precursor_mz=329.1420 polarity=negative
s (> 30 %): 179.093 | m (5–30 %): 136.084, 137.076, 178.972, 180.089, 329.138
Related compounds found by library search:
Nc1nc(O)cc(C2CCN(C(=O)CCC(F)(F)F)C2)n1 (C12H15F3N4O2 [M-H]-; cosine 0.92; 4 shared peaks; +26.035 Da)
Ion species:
[M-H]-
Formula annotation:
C17H19FN4O2
Best-matching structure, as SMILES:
Cc1ccc(F)c(CC(=O)N2CCC(c3cc(O)nc(N)n3)C2)c1
Instrument:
Bruker timsTOF Pro 2
Which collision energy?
stepped 20/40/60 eV
Collision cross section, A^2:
184.8
